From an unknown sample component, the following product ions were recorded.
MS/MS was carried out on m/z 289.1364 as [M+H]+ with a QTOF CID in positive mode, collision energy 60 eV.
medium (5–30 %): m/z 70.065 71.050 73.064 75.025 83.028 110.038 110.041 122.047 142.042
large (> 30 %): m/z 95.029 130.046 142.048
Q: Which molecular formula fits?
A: C13H18F2N2O3
Q: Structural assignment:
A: COCC(C)(CO)NCC(=O)Nc1ccc(F)cc1F
